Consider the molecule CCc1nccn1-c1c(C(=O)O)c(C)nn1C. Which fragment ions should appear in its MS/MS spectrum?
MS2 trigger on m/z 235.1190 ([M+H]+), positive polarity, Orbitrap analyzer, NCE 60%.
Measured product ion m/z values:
42.034 : 0.20, 56.049 : 0.30, 65.038 : 0.47, 68.049 : 0.36, 69.044 : 0.11 (C3H5N2+), 80.049 : 0.43 (C5H6N+), 82.065 : 0.15, 83.060 : 0.12 (C4H7N2+), 92.049 : 0.86, 93.044 : 0.12 (C5H5N2+), 95.060 : 0.57 (C5H7N2+), 107.060 : 0.32 (C6H7N2+), 110.060 : 0.40, 119.060 : 1.00, 134.071 : 0.21, 135.055 : 0.12, 138.066 : 0.31, 152.081 : 0.16, 162.066 : 0.14, 219.088 : 0.15 (C10H11N4O2+)
